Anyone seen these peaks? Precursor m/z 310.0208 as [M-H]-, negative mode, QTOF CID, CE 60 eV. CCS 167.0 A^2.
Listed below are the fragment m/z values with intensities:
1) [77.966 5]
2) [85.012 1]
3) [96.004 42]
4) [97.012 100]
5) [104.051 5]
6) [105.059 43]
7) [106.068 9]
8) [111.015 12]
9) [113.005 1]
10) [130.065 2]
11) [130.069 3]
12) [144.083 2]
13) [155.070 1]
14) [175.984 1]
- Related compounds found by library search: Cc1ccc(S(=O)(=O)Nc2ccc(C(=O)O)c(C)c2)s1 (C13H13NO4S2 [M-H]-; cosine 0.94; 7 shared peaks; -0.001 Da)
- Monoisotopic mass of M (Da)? 311.0286
- Possible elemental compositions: C13H13NO4S2 (-1.7 ppm), C12H11FN3O2PS (-4.1 ppm), C6H10F4N3O5P (-4.3 ppm), C14H3F2N5O2 (+8.3 ppm); 68 CHNOPSFCl formulas within 10 ppm
- What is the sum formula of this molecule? C13H13NO4S2
- Which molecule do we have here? 5-methyl-2-(5-methylthiophene-2-sulfonamido)benzoic acid
- Any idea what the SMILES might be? Cc1ccc(NS(=O)(=O)c2ccc(C)s2)c(C(=O)O)c1
